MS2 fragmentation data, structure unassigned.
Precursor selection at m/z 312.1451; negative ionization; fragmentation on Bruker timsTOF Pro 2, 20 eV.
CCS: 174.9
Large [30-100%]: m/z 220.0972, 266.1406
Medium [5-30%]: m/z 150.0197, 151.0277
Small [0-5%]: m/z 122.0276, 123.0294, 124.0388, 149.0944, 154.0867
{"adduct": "[M+HCOO]-", "formula": "C14H21NO4", "smiles": "CCOC1CC(O)(CNC(=O)c2ccoc2)C1(C)C"}
